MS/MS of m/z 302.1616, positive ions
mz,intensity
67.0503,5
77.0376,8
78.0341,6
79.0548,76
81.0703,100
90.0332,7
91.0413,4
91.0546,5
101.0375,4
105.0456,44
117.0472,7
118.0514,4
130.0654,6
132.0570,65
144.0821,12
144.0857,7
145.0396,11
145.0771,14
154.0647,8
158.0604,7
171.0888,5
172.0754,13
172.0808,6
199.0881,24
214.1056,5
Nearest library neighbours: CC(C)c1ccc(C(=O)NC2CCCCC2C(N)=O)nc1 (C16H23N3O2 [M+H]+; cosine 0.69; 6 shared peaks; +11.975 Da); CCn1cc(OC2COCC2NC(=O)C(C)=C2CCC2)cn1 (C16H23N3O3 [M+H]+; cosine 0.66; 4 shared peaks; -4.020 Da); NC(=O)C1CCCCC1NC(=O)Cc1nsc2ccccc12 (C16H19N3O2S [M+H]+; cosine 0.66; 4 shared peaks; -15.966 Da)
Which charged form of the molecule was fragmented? [M+H]+
From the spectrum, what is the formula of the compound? C15H19N5O2
Write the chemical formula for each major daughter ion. 172.0754 C11H10NO+; 144.0821 C10H10N+; 81.0703 C6H9+; 79.0548 C6H7+; 77.0376 C6H5+
Structural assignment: COCCC1(C(=O)Nc2ccc(-c3nnn[nH]3)cc2)CCC1
Known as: 1-(2-methoxyethyl)-N-[4-(1H-1,2,3,4-tetrazol-5-yl)phenyl]cyclobutane-1-carboxamide
Instrument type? Bruker timsTOF Pro 2
Which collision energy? 60 eV
CCS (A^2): 178.1
